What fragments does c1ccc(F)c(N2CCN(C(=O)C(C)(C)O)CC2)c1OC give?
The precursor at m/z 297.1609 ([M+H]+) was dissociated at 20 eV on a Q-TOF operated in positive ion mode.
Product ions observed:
297.1612 999 C15H22FN2O3+
211.1247 613 C11H16FN2O+
209.1094 208 C11H14FN2O+
251.1565 190 C14H20FN2O+
279.1510 164 C15H20FN2O2+
208.1013 96 C11H13FN2O+
168.0826 57 C9H11FNO+
254.1198 27 C13H17FNO3+
